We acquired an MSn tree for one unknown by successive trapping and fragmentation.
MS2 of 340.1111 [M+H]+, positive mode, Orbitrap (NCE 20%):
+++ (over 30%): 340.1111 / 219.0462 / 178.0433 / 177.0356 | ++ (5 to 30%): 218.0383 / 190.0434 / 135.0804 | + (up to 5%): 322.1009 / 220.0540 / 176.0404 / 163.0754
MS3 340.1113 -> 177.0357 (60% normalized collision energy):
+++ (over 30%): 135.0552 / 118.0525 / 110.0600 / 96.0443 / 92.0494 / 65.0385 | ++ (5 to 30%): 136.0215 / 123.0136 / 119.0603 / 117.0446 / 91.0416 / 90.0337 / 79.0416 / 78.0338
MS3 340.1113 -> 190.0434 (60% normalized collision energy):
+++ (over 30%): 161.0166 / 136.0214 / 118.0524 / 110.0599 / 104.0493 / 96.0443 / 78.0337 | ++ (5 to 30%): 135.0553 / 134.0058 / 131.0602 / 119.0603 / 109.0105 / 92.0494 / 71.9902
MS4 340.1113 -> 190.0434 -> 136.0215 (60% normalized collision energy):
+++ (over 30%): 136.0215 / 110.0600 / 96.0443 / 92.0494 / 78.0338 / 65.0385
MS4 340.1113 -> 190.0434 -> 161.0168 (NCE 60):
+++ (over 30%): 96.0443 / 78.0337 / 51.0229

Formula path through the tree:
C18H18N3O2S+ -(C10H11O2)-> C8H7N3S+
C18H18N3O2S+ -(C9H10O2)-> C9H8N3S+ -(C2H2N2)-> C7H6NS+
C18H18N3O2S+ -(C9H10O2)-> C9H8N3S+ -(CH3N)-> C8H5N2S+
FORMULA	C18H17N3O2S
SMILES	Cc1ccc(OCC(=O)Nc2ncc(-c3ccccn3)s2)c(C)c1
